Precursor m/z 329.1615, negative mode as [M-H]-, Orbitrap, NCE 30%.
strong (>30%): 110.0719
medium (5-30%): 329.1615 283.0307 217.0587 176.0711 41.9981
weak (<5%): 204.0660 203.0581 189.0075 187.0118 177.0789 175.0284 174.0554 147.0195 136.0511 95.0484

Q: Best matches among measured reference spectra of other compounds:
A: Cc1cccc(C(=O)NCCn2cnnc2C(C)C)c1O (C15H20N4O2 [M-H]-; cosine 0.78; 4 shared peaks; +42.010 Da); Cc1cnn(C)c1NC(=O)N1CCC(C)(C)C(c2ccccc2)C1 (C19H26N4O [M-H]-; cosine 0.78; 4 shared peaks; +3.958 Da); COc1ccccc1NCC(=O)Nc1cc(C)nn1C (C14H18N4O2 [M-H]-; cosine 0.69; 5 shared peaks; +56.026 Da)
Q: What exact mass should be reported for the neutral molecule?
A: 330.1692
Q: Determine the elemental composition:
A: C17H22N4O3
Q: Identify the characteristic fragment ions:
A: 41.9981 = cyanate
Q: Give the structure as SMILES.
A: COc1cc2c(cc1OC)CN(C(=O)Nc1cc(C)nn1C)CC2
